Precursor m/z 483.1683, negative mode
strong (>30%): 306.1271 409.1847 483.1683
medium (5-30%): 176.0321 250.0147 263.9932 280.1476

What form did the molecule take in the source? [M-H]-
Calculate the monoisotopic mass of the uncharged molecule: 484.1756
Give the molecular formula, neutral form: C22H27F3N4O3S
Identify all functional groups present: amide; tertiary amine; thioether; benzene ring; pyrimidine; trifluoromethyl
Canonical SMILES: CN(C)CCCn1c2c(c(SCC(=O)Nc3ccc(OC(F)(F)F)cc3)nc1=O)CCCC2
Which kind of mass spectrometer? Orbitrap ID-X
Collision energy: NCE 20
